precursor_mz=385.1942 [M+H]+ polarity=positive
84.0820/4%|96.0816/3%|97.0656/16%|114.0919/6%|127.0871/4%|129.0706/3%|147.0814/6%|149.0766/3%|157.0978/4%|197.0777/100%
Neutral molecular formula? C19H26F2N2O4. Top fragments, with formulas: 197.0777 C11H11F2O+; 157.0978 C7H13N2O2+; 127.0871 C6H11N2O+; 114.0919 C6H12NO+; 97.0656 C6H9O+; 84.0820 C5H10N+. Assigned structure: c1(OC(F)F)ccc2c(c1)CCCC2NC(=O)NCC1(OC)CCOCC1. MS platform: Bruker timsTOF Pro 2. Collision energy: 40 eV. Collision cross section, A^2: 183.8.
